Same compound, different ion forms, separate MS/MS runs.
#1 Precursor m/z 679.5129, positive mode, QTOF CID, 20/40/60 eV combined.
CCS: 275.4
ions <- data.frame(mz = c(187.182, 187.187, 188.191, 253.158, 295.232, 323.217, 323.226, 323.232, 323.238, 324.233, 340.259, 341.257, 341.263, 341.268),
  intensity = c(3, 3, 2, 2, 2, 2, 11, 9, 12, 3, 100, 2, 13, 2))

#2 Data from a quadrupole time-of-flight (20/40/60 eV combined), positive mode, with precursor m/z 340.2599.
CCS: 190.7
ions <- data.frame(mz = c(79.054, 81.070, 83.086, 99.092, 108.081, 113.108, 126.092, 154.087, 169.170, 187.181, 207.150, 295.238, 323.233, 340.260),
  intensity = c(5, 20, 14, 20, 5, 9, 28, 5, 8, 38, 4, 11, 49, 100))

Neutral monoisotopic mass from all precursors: 339.2528 from 679.5129 as [2M+H]+; 339.2526 from 340.2599 as [M+H]+.
1. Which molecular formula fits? C18H33N3O3
2. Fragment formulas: from the [M+H]+ precursor, 323.233 C18H31N2O3+, 187.181 C10H23N2O+, 126.092 C7H12NO+, 99.092 C5H11N2+, 81.070 C6H9+
3. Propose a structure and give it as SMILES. CC(C)(C)C(O)CN1CCN(C(=O)C2CCC(C(N)=O)CC2)CC1
4. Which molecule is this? 4-[4-(2-hydroxy-3,3-dimethylbutyl)piperazine-1-carbonyl]cyclohexane-1-carboxamide
